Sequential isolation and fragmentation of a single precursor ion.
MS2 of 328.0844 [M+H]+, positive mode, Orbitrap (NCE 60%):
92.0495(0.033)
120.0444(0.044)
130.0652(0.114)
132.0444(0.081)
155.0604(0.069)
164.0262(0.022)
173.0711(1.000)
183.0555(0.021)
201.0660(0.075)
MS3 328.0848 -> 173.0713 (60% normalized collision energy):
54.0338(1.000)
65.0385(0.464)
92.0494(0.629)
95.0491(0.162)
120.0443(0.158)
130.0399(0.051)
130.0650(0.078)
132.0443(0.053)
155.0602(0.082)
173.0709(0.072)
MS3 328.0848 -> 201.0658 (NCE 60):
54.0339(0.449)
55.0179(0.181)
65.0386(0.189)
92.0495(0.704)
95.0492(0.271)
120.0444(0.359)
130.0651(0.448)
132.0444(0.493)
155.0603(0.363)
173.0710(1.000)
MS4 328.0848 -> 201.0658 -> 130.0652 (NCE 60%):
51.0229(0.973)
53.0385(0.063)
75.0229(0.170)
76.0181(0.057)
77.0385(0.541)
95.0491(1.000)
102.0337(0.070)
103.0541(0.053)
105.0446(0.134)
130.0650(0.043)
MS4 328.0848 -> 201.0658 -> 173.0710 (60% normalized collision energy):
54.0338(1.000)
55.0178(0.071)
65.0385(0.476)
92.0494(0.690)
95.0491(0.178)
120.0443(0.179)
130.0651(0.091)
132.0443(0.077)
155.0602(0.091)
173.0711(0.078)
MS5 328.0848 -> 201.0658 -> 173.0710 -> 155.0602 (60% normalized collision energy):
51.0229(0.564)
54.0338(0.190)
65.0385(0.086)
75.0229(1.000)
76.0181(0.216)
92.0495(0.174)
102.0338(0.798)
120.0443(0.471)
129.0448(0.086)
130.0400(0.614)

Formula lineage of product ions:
C17H15ClN3O2+ -(C7H6ClNO)-> C10H9N2O+
C17H15ClN3O2+ -(C6H6ClN)-> C11H9N2O2+ -(C2HNO2)-> C9H8N+
C17H15ClN3O2+ -(C6H6ClN)-> C11H9N2O2+ -(CO)-> C10H9N2O+ -(H2O)-> C10H7N2+
Empirical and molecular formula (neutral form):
C17H14ClN3O2
Molecular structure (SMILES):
O=C(CCc1nc(=O)c2ccccc2[nH]1)Nc1cccc(Cl)c1
